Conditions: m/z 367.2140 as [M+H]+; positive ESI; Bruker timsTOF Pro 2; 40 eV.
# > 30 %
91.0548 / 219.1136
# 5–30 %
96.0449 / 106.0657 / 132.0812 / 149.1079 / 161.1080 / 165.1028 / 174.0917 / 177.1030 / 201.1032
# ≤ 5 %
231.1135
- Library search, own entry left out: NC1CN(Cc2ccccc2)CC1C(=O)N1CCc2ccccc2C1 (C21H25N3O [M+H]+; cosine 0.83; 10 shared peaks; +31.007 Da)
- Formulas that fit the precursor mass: C13H28ClFN8O (+2.3 ppm), C17H34O6S (-2.4 ppm), C21H26N4O2 (+3.1 ppm), C18H36ClO3P (-6.4 ppm), C15H31FN4O3S (-9.2 ppm); 40 CHNOPSFCl formulas within 10 ppm
- Molecular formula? C21H26N4O2
- MS2 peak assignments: 219.1136 C12H15N2O2+, 177.1030 C10H13N2O+, 174.0917 C11H12NO+, 165.1028 C9H13N2O+, 161.1080 C10H13N2+, 149.1079 C9H13N2+, 106.0657 C7H8N+, 91.0548 C7H7+
- Are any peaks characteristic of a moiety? 91.0548 = benzyl/tropylium
- Proposed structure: CC(=O)Nc1ccc(NC(=O)C2CN(Cc3ccccc3)CC2N)cc1C
